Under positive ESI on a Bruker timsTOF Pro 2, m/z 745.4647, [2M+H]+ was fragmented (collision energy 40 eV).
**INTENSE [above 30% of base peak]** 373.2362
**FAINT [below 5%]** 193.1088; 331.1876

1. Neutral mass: 372.2274
2. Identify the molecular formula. C19H28N6O2
3. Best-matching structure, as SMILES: CC(NC(=O)C1CCOC1c1ccnn1C(C)C)c1nnc2n1CCCC2
